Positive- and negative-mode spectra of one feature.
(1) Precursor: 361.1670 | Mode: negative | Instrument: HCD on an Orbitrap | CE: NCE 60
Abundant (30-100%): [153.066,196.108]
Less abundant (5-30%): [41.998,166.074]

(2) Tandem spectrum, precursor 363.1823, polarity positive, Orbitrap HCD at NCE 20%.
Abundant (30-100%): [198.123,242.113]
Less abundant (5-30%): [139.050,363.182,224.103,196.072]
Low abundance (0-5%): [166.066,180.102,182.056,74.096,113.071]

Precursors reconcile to 362.1743 from 361.1670 as [M-H]-; 362.1750 from 363.1823 as [M+H]+.
- Determine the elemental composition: C18H23FN4O3
- What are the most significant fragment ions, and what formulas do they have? from the [M-H]- precursor, 196.108 C9H14N3O2-, 166.074 C8H10N2O2-, 153.066 C7H9N2O2-, 41.998 CNO-
- Top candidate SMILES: CCc1ccc(NC(=O)N2CCC3(C2)NC(=O)N(C(C)C)C3=O)cc1F
